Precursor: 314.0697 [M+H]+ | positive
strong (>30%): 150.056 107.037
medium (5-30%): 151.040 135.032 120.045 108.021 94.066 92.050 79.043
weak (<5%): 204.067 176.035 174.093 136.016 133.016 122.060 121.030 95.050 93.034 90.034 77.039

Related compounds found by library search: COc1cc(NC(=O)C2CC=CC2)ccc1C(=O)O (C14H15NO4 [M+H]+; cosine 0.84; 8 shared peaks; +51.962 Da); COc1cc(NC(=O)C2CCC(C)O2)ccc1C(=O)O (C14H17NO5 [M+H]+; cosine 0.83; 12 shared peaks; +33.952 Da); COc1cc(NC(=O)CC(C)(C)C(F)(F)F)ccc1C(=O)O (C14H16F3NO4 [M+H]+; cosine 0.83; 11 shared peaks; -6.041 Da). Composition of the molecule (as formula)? C13H15NO6S. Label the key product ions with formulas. 151.040 C8H7O3+, 150.056 C8H8NO2+, 135.032 C7H5NO2+, 107.037 C6H5NO+, 92.050 C6H6N+. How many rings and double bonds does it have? 7. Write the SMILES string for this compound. COc1cc(NC(=O)C2CCCS2(=O)=O)ccc1C(=O)O. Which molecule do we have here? 4-(1,1-dioxo-1lambda6-thiolane-2-amido)-2-methoxybenzoic acid. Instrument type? Bruker timsTOF Pro 2. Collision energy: 60 eV. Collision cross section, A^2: 172.3.
